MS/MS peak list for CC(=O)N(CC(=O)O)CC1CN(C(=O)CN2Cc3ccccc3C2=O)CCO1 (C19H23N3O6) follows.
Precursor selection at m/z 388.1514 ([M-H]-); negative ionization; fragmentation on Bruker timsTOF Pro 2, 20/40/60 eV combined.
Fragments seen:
(388.151 100) (346.141 32) (190.051 16) (146.061 16) (173.093 15) (144.045 7) (132.045 5) (72.045 5) (233.092 4) (271.108 3) (215.103 3)
